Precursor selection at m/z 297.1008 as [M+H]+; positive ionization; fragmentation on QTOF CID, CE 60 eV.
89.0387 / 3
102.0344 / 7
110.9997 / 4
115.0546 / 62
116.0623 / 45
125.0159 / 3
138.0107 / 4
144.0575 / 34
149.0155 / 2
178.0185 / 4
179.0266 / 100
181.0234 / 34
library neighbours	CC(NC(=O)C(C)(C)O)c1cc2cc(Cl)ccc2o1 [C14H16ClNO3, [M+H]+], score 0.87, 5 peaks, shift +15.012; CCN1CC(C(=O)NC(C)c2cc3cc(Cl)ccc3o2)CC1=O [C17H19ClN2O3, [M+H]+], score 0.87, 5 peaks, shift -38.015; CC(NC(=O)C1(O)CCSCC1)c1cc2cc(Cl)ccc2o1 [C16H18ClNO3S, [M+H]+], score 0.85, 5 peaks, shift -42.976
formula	C14H17ClN2O3
diagnostic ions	125.0159 = chlorobenzyl
smiles	COCCN1C(=O)NC2CC1(C)Oc1c(Cl)cccc12
name	6-chloro-10-(2-methoxyethyl)-9-methyl-8-oxa-10,12-diazatricyclo[7.3.1.0,2,7]trideca-2,4,6-trien-11-one
